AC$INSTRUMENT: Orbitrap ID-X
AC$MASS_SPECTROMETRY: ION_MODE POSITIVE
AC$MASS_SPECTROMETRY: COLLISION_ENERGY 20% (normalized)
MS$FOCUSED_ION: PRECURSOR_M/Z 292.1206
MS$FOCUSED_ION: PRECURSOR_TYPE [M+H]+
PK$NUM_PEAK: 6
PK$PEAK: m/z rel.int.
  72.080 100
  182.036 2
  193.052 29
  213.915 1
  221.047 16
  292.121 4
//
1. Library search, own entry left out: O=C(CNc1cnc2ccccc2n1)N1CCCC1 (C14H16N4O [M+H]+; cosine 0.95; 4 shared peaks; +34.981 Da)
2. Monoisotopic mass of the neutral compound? 291.1132
3. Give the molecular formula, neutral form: C13H14FN5O2
4. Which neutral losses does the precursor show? C4H9N (pyrrolidine) to 221.047
5. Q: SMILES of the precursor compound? O=C(NCC(=O)N1CCCC1)c1cc(F)cc2n[nH]nc12
